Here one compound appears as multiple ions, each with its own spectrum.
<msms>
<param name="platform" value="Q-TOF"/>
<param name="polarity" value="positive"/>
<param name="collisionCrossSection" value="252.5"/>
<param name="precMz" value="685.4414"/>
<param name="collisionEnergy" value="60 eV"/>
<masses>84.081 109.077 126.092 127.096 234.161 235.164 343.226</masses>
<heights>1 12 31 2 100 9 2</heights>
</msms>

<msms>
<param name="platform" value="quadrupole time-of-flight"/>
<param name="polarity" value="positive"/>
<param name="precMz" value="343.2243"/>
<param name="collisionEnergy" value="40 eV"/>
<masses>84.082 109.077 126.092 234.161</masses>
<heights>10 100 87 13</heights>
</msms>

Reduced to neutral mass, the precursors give 342.2171 from 685.4414 as [2M+H]+; 342.2170 from 343.2243 as [M+H]+.
1. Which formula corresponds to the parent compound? C18H26N6O
2. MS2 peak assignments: from the [M+H]+ precursor, 234.161 C13H20N3O+; 126.092 C7H12NO+; 109.077 C6H9N2+; 84.082 C5H10N+
3. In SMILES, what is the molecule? Cc1n[nH]c(C)c1CCC(=O)N1CCCC1Cn1cc(C2CC2)nn1
